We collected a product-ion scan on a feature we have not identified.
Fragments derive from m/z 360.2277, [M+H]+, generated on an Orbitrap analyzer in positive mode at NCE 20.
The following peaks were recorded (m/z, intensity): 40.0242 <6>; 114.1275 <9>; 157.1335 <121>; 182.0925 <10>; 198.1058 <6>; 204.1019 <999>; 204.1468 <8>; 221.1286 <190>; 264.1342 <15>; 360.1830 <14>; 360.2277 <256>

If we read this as [M+H]+, the neutral should be 360.2277 - 1.0073 = 359.2204 Da.
The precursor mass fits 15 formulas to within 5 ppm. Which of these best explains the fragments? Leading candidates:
C10H27F2N9O3 -0.2 ppm, 99%
C15H30ClN7O +1.1 ppm, 97%
C20H29N3O3 -1.3 ppm, 99%
C14H30N7O2P +1.6 ppm, 24%
C11H31FN7O3P -1.6 ppm, 99%
Rather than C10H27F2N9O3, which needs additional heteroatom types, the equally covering C20H29N3O3 is selected (-1.3 ppm, RDBE 8).
Fragment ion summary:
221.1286 C12H17N2O2+, loss of C8H13NO
204.1019 C12H14NO2+, loss of C8H16N2O
157.1335 C8H17N2O+, loss of C12H13NO2
Rough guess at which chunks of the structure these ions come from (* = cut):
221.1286 *NC1CC(=O)N(c2ccc(OCC)cc2)C1
204.1019 *C1CC(=O)N(c2ccc(OCC)cc2)C1
157.1335 *NC(=O)NC1CCCCC1C
Structure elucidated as CCOc1ccc(N2CC(NC(=O)NC3CCCCC3C)CC2=O)cc1; its formula is C20H29N3O3.
